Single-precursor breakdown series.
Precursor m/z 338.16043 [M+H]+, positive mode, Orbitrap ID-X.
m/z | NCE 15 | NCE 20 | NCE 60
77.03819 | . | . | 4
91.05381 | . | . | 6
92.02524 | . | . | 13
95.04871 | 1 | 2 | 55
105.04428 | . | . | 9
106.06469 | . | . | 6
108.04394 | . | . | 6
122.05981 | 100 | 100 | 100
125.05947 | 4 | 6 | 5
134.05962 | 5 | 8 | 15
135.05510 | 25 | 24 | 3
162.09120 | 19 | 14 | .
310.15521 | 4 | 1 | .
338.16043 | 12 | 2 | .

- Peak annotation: 162.09120 C10H12NO+, 134.05962 C8H8NO+, 95.04871 C6H7O+
- Proposed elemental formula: C18H19N5O2
- Can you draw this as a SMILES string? CCN(C(=O)c1nnn(-c2ccc(OC)cc2)n1)c1ccccc1C
